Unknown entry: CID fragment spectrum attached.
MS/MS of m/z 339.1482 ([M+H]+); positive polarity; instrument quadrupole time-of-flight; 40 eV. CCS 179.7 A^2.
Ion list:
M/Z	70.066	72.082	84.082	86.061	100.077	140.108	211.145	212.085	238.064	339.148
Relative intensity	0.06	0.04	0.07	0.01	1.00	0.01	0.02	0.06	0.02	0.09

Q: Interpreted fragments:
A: 212.085 C11H15ClNO+, 100.077 C5H10NO+, 84.082 C5H10N+, 72.082 C4H10N+, 70.066 C4H8N+
Q: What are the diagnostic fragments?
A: 100.077 = methylene-morpholinium; 84.082 = tetrahydropyridinium (piperidine type)
Q: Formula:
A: C17H23ClN2O3
Q: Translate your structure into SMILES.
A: CN1CCOC(C(=O)N2CCC(Oc3ccccc3Cl)CC2)C1
